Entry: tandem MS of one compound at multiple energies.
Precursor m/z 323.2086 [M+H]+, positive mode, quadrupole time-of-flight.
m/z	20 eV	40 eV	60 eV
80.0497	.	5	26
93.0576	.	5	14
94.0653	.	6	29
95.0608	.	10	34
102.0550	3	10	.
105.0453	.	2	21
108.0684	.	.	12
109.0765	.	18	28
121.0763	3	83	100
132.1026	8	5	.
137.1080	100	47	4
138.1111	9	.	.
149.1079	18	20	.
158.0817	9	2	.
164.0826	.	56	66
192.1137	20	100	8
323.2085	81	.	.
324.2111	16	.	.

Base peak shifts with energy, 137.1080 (C8H13N2+) first, then 121.0763 (C7H9N2+) at the top of the ramp.
FRAGMENTS	192.1137 C10H14N3O+; 164.0826 C8H10N3O+; 149.1079 C9H13N2+; 137.1080 C8H13N2+; 121.0763 C7H9N2+; 109.0765 C6H9N2+; 108.0684 C6H8N2+; 105.0453 C6H5N2+
FORMULA	C16H26N4O3
SMILES	COCC1CN(C(=O)NCc2c(C3CCC3)cnn2C)CCO1
